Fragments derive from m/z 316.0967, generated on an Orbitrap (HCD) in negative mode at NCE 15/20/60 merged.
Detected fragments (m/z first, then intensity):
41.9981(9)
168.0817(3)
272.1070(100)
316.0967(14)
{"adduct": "[M-H]-", "neutral_mass": "317.1052", "formula": "C20H15NO3", "precursor_ion": "C20H14NO3-", "neutral_losses": "CO2 (carbon dioxide) to 272.1070", "class": "Anilides", "groups": "carboxylic acid, amide, benzene ring", "name": "Kartogenin", "smiles": "C(=O)(Nc1ccc(-c2ccccc2)cc1)c1ccccc1C(=O)O"}
